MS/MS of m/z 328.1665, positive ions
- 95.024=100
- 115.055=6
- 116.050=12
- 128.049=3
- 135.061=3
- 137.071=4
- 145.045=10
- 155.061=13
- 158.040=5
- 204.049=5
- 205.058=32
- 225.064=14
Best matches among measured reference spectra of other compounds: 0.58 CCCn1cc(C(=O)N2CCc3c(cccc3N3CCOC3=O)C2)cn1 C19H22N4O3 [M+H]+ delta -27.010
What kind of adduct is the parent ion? [M+H]+
neutral_monoisotopic_mass: 327.1583
What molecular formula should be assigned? C18H21N3O3
Structure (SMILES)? CC(C)n1ccc(C(=O)N2CC(C(=O)O)C(c3ccccc3)C2)n1
Instrument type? Bruker timsTOF Pro 2
CE: 60 eV
Collision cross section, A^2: 180.5
